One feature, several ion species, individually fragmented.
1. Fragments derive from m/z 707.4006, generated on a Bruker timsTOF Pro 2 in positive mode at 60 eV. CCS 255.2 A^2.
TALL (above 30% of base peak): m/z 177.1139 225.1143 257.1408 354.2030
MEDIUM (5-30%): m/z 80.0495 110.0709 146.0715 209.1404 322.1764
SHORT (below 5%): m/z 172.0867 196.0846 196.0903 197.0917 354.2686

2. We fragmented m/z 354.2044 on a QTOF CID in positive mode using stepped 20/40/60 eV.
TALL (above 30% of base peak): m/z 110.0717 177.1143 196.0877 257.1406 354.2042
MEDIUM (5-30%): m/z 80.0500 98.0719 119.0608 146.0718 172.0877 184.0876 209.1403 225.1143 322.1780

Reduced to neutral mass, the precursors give 353.1967 from 707.4006 as [2M+H]+; 353.1971 from 354.2044 as [M+H]+.
{"formula": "C18H23N7O", "fragments": "from the [M+H]+ precursor, 257.1406 C14H17N4O+; 196.0877 C12H10N3+; 177.1143 C9H13N4+; 172.0877 C10H10N3+; 110.0717 C5H8N3+", "smiles": "COC1CC(c2nc(-c3cccnc3)c[nH]2)N(Cc2nnc(C)n2C)C1"}
